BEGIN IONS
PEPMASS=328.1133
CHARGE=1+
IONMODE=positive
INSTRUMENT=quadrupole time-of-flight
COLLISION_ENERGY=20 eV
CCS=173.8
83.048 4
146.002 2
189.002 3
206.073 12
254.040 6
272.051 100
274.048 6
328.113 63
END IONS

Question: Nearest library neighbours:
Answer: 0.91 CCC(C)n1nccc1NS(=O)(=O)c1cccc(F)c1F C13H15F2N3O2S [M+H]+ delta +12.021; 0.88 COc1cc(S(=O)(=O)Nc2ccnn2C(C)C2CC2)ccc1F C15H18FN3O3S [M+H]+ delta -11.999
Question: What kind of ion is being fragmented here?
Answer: [M+H]+
Question: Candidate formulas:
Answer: C12H12F3N7O (+1.5 ppm), C14H18FN3O3S (+2.2 ppm), C12H22ClNO7 (-7.5 ppm), C9H16F3N7OS (-8.8 ppm), C12H26NO3PS2 (-9.6 ppm); 56 CHNOPSFCl formulas within 10 ppm
Question: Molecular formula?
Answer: C14H18FN3O3S
Question: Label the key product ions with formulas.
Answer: 272.051 C10H11FN3O3S+, 254.040 C10H9FN3O2S+, 189.002 C7H6FO3S+
Question: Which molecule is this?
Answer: 4-fluoro-3-methoxy-N-[1-(2-methylpropyl)-1H-pyrazol-5-yl]benzene-1-sulfonamide
Question: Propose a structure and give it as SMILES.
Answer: COc1cc(S(=O)(=O)Nc2ccnn2CC(C)C)ccc1F
